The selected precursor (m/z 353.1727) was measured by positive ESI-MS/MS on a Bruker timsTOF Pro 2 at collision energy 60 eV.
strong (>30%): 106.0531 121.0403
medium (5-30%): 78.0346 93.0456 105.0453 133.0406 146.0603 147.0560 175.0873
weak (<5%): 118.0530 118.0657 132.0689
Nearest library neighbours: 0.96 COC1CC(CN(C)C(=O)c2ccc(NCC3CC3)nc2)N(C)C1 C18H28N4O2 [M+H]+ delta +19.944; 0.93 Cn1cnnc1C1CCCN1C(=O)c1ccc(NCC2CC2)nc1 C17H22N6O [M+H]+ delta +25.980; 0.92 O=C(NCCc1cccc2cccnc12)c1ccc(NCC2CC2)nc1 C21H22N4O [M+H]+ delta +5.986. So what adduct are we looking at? [M+H]+. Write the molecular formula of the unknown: C18H20N6O2. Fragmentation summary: 175.0873 C10H11N2O+, 147.0560 C8H7N2O+, 146.0603 C9H8NO+, 133.0406 C7H5N2O+, 121.0403 C6H5N2O+, 106.0531 C6H6N2+, 93.0456 C5H5N2+, 78.0346 C5H4N+. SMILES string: O=C(NCCc1nnc(-c2ccco2)[nH]1)c1ccc(NCC2CC2)nc1.
